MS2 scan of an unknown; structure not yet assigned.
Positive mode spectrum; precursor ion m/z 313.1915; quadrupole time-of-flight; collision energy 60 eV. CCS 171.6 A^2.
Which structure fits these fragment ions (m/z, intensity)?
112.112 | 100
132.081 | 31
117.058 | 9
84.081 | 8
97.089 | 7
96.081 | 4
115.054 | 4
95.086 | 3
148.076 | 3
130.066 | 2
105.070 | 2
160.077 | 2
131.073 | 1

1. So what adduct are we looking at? [M+H-H2O]+
2. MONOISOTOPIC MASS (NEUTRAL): 330.1943
3. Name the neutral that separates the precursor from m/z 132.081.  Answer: C10H15NO2
4. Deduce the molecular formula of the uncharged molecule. C19H26N2O3
5. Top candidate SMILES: CC(C)(O)C1CCCN1C(=O)CCN1C(=O)CCc2ccccc21
